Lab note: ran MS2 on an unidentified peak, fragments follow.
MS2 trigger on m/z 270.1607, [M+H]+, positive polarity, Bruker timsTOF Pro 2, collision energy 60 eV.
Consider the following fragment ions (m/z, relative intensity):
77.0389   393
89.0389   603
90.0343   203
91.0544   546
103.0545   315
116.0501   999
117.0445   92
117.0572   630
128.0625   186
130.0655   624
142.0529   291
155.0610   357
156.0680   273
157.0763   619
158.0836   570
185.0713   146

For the [M+H]+ case the neutral comes to 270.1607 - 1.0073 = 269.1534 Da.
Taking C16H19N3O from the 11 candidates at 10 ppm (+2.3 ppm error, RDBE 9).
Reading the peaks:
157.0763 C10H9N2+, loss of C6H11NO
130.0655 C9H8N+, loss of C7H12N2O
117.0572 C8H7N+, loss of C8H13N2O
116.0501 C8H6N+, loss of C8H14N2O
89.0389 C7H5+, loss of C9H15N3O
Give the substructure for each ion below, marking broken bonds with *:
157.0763 *c1ccc(-n2ccc(C)n2)cc1
The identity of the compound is Cc1ccn(-c2ccc(C(=O)NC3CC(C)C3)cc2)n1, formula C16H19N3O.
